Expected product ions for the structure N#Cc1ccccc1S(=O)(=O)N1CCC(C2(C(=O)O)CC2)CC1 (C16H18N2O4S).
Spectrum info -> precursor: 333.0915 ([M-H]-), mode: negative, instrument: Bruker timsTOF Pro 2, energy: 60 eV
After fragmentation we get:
77.965 12 NO2S-
102.035 22 C7H4N-
117.046 100
118.031 4
181.008 9 C7H5N2O2S-
Collision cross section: 174.1
